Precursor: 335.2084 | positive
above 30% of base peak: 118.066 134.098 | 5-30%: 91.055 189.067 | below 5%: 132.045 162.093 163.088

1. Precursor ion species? [M+H]+
2. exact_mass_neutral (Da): 334.2005
3. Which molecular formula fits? C17H26N4O3
4. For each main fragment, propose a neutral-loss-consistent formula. 134.098 C9H12N+, 118.066 C8H8N+, 91.055 C7H7+
5. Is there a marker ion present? 91.055 = benzyl/tropylium
6. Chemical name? N,N-dimethyl-2-[(2-{[(2-methylpropyl)carbamoyl]amino}-2-oxoethyl)amino]-2-phenylacetamide
7. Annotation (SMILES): CC(C)CNC(=O)NC(=O)CNC(C(=O)N(C)C)c1ccccc1
8. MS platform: Bruker timsTOF Pro 2
9. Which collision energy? 40 eV
10. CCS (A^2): 186.1
